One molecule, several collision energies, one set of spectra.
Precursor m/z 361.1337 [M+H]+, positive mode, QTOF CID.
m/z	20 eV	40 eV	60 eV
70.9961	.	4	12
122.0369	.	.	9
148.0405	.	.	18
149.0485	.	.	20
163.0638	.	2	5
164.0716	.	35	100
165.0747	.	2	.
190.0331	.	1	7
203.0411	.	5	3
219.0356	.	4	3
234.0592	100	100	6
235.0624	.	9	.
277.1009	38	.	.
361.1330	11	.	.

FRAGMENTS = 277.1009 C14H17N2O2S+, 234.0592 C12H12NO2S+
FORMULA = C17H20N4O3S
SMILES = COc1ccc(-c2nc(CN(C)Cc3noc(C)n3)cs2)cc1OC
NAME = {[2-(3,4-dimethoxyphenyl)-1,3-thiazol-4-yl]methyl}(methyl)[(5-methyl-1,2,4-oxadiazol-3-yl)methyl]amine
